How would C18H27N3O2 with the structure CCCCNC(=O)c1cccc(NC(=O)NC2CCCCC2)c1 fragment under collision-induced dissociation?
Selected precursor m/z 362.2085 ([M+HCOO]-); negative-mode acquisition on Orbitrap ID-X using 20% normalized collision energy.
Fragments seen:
#	m/z	height	Annotation
1	44.9976	68
2	191.1181	42	C11H15N2O-
3	316.2020	100	C18H26N3O2-
